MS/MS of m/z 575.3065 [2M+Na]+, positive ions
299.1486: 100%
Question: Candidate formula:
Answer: C14H20N4O2
Question: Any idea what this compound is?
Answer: N-[(pyrimidin-2-yl)methyl]-8-oxa-2-azaspiro[4.5]decane-2-carboxamide
Question: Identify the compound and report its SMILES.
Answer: O=C(NCc1ncccn1)N1CCC2(CCOCC2)C1
Question: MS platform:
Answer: Bruker timsTOF Pro 2
Question: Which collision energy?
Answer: 60 eV
Question: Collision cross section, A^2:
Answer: 245.5
